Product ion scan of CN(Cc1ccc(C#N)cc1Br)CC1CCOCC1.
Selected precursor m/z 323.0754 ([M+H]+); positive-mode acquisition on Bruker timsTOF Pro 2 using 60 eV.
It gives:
79.0543 : 2 [C6H7+]
88.0310 : 6
99.0806 : 2 [C6H11O+]
114.0345 : 23 [C8H4N+]
115.0418 : 100 [C8H5N+]
166.9501 : 6 [C7H4Br+]
193.9606 : 93 [C8H5BrN+]
Collision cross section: 169.3
